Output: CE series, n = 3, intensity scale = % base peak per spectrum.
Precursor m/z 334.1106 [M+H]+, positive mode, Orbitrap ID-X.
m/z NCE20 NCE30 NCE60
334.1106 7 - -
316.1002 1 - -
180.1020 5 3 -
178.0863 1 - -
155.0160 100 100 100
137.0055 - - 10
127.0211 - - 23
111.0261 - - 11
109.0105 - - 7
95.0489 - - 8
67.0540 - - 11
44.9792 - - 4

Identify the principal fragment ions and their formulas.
155.0160 C7H7O2S+; 127.0211 C6H7OS+; 111.0261 C6H7S+; 67.0540 C5H7+
Elemental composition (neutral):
C17H19NO4S
Q: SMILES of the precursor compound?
Cc1sc(C(=O)O)cc1CN(C)CC1COc2ccccc2O1
